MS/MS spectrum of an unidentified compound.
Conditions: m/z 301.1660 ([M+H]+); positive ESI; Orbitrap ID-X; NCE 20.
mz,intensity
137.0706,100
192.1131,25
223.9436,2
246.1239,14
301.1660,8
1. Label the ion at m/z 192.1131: C10H14N3O+
2. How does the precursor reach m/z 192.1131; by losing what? C6H7NO
3. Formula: C16H20N4O2
4. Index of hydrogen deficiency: 9
5. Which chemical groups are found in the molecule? amide, pyridine, pyrazole
6. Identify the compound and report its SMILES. Cc1cc(OC2CN(C(=O)c3c(C)nn(C)c3C)C2)ccn1
7. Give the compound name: 2-methyl-4-{[1-(1,3,5-trimethyl-1H-pyrazole-4-carbonyl)azetidin-3-yl]oxy}pyridine
